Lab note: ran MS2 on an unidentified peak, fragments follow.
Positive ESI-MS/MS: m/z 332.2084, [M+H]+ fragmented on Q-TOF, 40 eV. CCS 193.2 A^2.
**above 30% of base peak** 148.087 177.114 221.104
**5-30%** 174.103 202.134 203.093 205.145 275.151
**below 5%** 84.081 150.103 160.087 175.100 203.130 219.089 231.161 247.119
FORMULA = C17H25N5O2
SMILES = CN1CCN(c2ncc3c(n2)CCN(C(=O)OCC2CC2)C3)CC1
